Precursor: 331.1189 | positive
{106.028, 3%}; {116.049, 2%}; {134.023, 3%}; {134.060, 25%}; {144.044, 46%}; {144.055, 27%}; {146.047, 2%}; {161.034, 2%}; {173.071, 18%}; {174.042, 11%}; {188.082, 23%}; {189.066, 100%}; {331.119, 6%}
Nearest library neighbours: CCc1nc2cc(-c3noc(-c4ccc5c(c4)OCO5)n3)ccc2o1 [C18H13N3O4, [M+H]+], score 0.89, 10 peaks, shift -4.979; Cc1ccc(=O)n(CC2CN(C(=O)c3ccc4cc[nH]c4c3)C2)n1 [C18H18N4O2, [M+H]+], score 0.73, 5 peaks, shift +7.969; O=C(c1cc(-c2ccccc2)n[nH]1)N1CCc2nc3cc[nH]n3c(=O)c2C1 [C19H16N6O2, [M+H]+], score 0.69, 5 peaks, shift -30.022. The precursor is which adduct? [M+H]+. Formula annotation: C19H14N4O2. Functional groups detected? benzene ring; indole. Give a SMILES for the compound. CCc1nc2cc(-c3noc(-c4cccc5[nH]ccc45)n3)ccc2o1. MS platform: Orbitrap ID-X. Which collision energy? NCE 60.
